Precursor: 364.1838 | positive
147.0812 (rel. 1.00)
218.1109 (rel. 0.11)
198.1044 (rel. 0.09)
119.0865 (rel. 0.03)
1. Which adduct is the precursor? [M+H]+
2. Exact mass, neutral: 363.1758
3. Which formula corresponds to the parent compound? C19H23F2N3O2
4. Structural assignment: Cc1cccc2c1OCCC2NC(=O)c1cnn(CC(C)C)c1C(F)F
5. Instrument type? Bruker timsTOF Pro 2
6. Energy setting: 20 eV
7. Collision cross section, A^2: 186.0
